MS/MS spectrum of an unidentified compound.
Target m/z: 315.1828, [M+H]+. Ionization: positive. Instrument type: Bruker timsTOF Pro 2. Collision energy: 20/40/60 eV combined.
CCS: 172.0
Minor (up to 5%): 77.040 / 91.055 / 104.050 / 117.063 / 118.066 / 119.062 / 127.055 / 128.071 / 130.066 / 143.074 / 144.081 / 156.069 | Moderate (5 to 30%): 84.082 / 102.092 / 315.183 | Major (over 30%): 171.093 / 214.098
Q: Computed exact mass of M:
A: 314.1743
Q: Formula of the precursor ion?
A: C17H23N4O2+
Q: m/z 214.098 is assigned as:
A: C12H12N3O+
Q: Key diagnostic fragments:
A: 84.082 = tetrahydropyridinium (piperidine type)
Q: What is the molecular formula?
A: C17H22N4O2
Q: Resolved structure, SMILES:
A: O=C(NCCc1ccn(-c2ccccc2)n1)N1CCCC(O)C1
